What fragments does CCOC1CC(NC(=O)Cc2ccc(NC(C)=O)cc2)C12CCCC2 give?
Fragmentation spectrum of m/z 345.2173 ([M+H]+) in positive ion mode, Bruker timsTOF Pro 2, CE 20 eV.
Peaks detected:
79.055 8 C6H7+
107.086 22 C8H11+
124.113 100 C8H14N+
148.077 15 C9H10NO+
153.128 3 C10H17O+
170.155 7 C10H20NO+
176.072 24 C10H10NO2+
193.098 14 C10H13N2O2+
205.098 12 C11H13N2O2+
299.176 41 C18H23N2O2+
345.218 63 C20H29N2O3+
